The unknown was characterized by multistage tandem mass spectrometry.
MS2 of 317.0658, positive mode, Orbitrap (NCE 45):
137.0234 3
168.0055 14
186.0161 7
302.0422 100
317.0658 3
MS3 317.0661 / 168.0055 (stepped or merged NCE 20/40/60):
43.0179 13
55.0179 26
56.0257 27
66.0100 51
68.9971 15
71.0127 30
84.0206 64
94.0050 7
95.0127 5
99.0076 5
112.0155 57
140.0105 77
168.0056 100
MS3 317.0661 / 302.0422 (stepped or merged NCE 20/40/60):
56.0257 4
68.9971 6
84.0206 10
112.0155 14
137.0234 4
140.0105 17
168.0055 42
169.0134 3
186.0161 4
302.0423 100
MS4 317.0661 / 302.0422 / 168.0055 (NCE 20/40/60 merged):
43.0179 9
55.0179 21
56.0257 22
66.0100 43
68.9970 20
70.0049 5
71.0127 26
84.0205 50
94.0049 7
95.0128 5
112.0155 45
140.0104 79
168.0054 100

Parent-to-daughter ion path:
C16H13O7+, minus CH3 gives C15H10O7+
1. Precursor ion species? [M+H]+
2. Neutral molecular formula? C16H12O7
3. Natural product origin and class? Shikimates and Phenylpropanoids / Flavonoids / Flavones
4. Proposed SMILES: COc1c(O)cc2oc(-c3ccc(O)c(O)c3)cc(=O)c2c1O
5. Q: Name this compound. 6-Methoxyluteolin
6. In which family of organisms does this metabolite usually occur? Asteraceae
